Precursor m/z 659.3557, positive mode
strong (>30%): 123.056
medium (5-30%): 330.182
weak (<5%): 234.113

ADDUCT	[2M+H]+
FORMULA	C18H23N3O3
FRAGMENTS	330.182 C18H24N3O3+; 123.056 C6H7N2O+
GROUPS	amide; methoxy; benzene ring; pyrazole
SMILES	COc1cc2c(cc1OC)CCN(C(=O)c1cnn(C)c1C)CC2
NAME	3-(1,5-dimethyl-1H-pyrazole-4-carbonyl)-7,8-dimethoxy-2,3,4,5-tetrahydro-1H-3-benzazepine
INSTRUMENT	Bruker timsTOF Pro 2
COLLISION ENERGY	60 eV
CCS	243.6
